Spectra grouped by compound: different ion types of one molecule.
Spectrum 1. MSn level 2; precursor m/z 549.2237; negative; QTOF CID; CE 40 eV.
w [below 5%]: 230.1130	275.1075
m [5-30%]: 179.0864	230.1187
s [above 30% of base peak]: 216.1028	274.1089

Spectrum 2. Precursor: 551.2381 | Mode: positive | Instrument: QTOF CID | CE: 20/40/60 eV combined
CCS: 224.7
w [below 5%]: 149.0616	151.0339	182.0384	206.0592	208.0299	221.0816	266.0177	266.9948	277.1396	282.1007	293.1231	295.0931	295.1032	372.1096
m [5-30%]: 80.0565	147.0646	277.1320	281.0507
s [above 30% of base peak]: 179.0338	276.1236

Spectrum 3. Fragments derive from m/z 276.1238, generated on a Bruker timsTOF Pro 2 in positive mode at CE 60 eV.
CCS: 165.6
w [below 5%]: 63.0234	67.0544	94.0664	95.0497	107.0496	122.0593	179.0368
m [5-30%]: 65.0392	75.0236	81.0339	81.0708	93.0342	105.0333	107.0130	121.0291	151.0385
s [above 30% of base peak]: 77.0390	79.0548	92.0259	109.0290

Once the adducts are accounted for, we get 275.1155 from 549.2237 as [2M-H]-; 275.1154 from 551.2381 as [2M+H]+; 275.1165 from 276.1238 as [M+H]+.
formula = C15H17NO4
fragments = from the [2M+H]+ precursor, 276.1236 C15H18NO4+; 221.0816 C12H13O4+; 149.0616 C9H9O2+
smiles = O(CC(=O)O)c1cccc(C(=O)NCC2CC=CC2)c1
